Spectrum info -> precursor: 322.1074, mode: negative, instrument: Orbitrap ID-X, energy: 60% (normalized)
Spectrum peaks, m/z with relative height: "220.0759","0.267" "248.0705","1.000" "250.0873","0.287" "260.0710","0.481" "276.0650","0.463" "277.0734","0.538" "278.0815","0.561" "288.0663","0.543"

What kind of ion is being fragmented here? [M]-. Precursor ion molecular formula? C19H16NO4-. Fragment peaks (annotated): 288.0663 C18H10NO3-, 278.0815 C17H12NO3-, 277.0734 C17H11NO3-, 260.0710 C17H10NO2-, 248.0705 C16H10NO2-. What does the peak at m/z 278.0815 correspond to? C17H12NO3-. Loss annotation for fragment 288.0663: CH6O. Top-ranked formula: C19H16NO4+. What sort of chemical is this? Alkaloids and derivatives / Protoberberine alkaloids and derivatives. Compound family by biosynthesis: Alkaloids / Tyrosine alkaloids. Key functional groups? phenol, methoxy, benzene ring, pyridine. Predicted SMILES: c1(O)cc2c(cc1OC)-c1cc3ccc4c(c3c[n+]1CC2)OCO4. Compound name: Groenlandicine. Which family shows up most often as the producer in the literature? Ranunculaceae.
